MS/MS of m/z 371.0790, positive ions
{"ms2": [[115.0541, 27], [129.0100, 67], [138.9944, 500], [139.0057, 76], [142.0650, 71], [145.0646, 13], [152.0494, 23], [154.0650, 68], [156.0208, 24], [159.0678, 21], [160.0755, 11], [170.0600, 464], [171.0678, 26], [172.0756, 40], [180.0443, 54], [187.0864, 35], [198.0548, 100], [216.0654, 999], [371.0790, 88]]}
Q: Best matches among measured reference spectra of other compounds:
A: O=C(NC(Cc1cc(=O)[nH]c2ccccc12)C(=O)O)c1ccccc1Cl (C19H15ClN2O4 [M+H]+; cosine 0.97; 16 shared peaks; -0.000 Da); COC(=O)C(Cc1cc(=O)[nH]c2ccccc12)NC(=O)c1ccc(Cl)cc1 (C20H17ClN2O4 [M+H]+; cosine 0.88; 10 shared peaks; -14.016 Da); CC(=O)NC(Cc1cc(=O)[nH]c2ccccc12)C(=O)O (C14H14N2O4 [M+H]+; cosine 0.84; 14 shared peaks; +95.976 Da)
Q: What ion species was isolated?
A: [M+H]+
Q: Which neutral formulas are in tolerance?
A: C9H13ClF2N8O4 (+0.2 ppm), C19H15ClN2O4 (-0.8 ppm), C12H12ClFN8O3 (+3.3 ppm), C9H15F5N4O4S (-4.6 ppm); 76 CHNOPSFCl formulas within 5 ppm
Q: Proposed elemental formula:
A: C19H15ClN2O4
Q: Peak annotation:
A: 216.0654 C12H10NO3+; 198.0548 C12H8NO2+; 180.0443 C12H6NO+; 172.0756 C11H10NO+; 170.0600 C11H8NO+; 154.0650 C11H8N+; 142.0650 C10H8N+; 138.9944 C7H4ClO+
Q: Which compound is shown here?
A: rebamipide
Q: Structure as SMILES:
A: O=C(NC(Cc1cc(=O)[nH]c2ccccc12)C(=O)O)c1ccc(Cl)cc1
Q: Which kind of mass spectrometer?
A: Orbitrap ID-X
Q: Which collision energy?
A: merged NCE 20/30/60
